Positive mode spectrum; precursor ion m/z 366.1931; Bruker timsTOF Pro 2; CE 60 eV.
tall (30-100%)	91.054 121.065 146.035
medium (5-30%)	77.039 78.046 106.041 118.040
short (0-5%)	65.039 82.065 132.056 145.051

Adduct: [M+H]+
Fragments: 146.035 C7H4N3O+, 121.065 C8H9O+, 118.040 C6H4N3+, 91.054 C7H7+, 77.039 C6H5+
Diagnostic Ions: 91.054 = benzyl/tropylium, 77.039 = phenyl
Formula: C20H23N5O2
Smiles: c1ccnc2c(C(=O)NC3CCN(Cc4cccc(OC)c4)CC3)cnn12
